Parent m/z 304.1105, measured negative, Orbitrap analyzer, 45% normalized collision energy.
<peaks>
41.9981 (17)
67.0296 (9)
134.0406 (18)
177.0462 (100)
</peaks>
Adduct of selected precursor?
[M-H]-
Formulas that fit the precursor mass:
C7H18ClF2N7O2 (-0.3 ppm), C15H16FN3O3 (+0.7 ppm), C13H18F3N3S (+1.4 ppm), C10H19F4N3OS (-2.4 ppm), C11H20F4NO2P (+3.3 ppm); 21 CHNOPSFCl formulas within 5 ppm
Formula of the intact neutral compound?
C15H16FN3O3
Assigned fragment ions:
134.0406 C8H5FN-, 67.0296 C3H3N2-, 41.9981 CNO-
Translate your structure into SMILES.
c1ccc2[nH]c(C(=O)N3CCC(O)(C(N)=O)CC3)cc2c1F
